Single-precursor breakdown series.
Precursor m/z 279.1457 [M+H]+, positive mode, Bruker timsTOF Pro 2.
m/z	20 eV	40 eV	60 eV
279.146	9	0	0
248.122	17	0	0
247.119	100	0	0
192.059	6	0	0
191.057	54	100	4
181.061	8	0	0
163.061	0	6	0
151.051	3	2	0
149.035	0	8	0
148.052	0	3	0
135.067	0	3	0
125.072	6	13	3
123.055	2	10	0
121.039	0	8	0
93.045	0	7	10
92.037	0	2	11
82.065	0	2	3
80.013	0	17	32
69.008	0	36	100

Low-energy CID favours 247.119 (C12H15N4O2+), whereas high-energy CID favours 69.008 (C2HN2O+).
What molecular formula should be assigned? C13H18N4O3. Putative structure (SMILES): c1(=O)ccc(-c2nc(CC(C)C)no2)nn1CCOC.
